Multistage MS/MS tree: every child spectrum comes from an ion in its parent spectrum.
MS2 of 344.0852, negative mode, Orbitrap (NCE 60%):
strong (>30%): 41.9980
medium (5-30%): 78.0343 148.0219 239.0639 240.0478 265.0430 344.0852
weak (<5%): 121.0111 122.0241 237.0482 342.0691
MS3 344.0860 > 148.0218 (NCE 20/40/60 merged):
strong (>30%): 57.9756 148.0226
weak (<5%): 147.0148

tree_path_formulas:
C20H14N3OS- -(C12H8N2O)-> C8H6NS-
Q: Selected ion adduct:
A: [M-H]-
Q: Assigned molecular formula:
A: C20H15N3OS
Q: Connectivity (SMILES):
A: Cc1ccc2nc(-c3ccc(NC(=O)c4cccnc4)cc3)sc2c1
Q: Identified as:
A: N-[4-(6-methyl-1,3-benzothiazol-2-yl)phenyl]pyridine-3-carboxamide
